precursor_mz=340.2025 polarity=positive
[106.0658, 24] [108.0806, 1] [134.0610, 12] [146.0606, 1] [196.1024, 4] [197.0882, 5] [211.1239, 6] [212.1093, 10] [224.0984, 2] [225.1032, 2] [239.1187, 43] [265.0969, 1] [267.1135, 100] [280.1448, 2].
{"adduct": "[M+H]+", "formula": "C20H25N3O2", "fragments": "267.1135 C16H15N2O2+; 239.1187 C15H15N2O+; 211.1239 C14H15N2+; 134.0610 C8H8NO+; 106.0658 C7H8N+", "smiles": "n1cc(CC(=O)Nc2ccc(C)c(C(=O)N(C)C(C)C)c2)ccc1C", "instrument": "Bruker timsTOF Pro 2", "collision_energy": "40 eV", "ccs": "178.4"}
